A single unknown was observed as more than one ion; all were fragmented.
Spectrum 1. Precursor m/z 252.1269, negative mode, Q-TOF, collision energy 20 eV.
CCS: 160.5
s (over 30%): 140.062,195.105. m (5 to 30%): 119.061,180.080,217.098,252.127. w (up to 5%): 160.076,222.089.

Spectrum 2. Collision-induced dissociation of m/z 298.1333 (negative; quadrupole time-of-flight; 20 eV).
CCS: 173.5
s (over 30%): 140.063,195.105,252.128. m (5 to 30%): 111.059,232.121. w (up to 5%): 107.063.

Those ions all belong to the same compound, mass 253.1342 from 252.1269 as [M-H]-, 253.1351 from 298.1333 as [M+HCOO]-.
{"formula": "C11H16FN5O", "fragments": "from the [M-H]- precursor, 217.098 C10H11N5O-; 195.105 C9H12FN4-; 140.062 C6H7FN3-; 119.061 C7H7N2-", "smiles": "CCc1ncnc(N2CC(NC(=O)NC)C2)c1F"}
